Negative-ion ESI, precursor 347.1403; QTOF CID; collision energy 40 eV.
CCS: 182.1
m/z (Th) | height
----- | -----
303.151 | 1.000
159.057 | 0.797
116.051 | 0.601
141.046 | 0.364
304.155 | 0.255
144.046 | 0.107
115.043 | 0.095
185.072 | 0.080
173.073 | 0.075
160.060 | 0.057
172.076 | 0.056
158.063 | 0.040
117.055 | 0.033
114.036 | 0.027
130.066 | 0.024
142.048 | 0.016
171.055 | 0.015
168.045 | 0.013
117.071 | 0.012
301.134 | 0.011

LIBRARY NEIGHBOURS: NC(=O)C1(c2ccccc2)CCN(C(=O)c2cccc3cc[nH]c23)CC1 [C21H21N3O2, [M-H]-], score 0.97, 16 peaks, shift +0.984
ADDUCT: [M-H]-
NEUTRAL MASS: 348.1474
FORMULA: C21H20N2O3
GROUPS: carboxylic acid, amide, benzene ring, indole, piperidine
NAME: 1-(1H-indole-7-carbonyl)-4-phenylpiperidine-4-carboxylic acid
SMILES: O=C(c1cccc2cc[nH]c12)N1CCC(C(=O)O)(c2ccccc2)CC1
